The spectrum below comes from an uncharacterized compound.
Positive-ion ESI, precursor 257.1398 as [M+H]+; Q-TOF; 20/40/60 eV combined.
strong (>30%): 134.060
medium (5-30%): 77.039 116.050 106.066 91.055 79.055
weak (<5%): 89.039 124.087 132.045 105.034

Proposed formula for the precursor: C14H17N4O+. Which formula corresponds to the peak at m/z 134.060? C8H8NO+. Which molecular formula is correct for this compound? C14H16N4O. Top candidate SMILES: CNc1ccccc1C(=O)N1CCCc2n[nH]cc21. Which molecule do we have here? N-methyl-2-{2H,4H,5H,6H,7H-pyrazolo[4,3-b]pyridine-4-carbonyl}aniline.
